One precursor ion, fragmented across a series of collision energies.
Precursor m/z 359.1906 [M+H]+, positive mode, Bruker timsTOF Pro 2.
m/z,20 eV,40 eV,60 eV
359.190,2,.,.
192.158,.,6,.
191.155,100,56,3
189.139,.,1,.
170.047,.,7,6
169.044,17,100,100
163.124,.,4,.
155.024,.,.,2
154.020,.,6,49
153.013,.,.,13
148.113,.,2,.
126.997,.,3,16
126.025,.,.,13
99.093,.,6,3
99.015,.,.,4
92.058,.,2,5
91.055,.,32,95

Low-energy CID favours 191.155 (C12H19N2+), whereas high-energy CID favours 169.044 (C7H9N2OS+).
Identify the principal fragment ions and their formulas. 191.155 C12H19N2+, 169.044 C7H9N2OS+, 154.020 C6H6N2OS+, 153.013 C6H5N2OS+, 126.997 C4H3N2OS+, 126.025 C5H6N2S+, 91.055 C7H7+. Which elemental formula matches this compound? C19H26N4OS. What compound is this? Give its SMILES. CC(C)c1cnc(NC(=O)N2CCCN(Cc3ccccc3)CC2)s1.
